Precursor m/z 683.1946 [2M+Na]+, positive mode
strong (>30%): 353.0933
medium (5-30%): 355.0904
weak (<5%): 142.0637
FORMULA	C17H18N2O3S
SMILES	COc1ccccc1S(=O)(=O)N(CCC#N)c1cccc(C)c1
INSTRUMENT	Bruker timsTOF Pro 2
COLLISION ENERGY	stepped 20/40/60 eV
CCS	254.1
